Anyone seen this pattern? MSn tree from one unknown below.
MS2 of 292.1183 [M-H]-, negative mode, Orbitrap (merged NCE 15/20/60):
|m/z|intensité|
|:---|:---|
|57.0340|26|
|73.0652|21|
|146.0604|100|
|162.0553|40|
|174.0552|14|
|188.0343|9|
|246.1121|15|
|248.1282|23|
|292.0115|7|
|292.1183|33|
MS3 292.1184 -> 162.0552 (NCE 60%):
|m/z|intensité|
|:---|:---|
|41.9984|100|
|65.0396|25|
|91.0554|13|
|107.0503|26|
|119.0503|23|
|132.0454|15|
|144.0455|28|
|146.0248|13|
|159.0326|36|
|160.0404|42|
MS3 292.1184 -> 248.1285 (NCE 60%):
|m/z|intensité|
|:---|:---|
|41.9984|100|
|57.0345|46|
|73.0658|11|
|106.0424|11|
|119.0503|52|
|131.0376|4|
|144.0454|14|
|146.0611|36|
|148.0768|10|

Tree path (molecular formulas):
C15H18NO5- -(C6H10O3)-> C9H8NO2-
C15H18NO5- -(CO2)-> C14H18NO3-
FORMULA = C15H19NO5
SMILES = CC(C)(C)OC(=O)N1CCc2cc(O)ccc2C1C(=O)O
